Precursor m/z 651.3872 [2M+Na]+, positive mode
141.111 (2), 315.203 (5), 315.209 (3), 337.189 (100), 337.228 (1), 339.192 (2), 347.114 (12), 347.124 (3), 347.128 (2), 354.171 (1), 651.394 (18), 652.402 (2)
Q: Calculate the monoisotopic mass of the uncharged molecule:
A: 314.1994
Q: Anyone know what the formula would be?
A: C19H26N2O2
Q: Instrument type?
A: Bruker timsTOF Pro 2
Q: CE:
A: 20 eV
Q: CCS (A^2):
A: 255.5
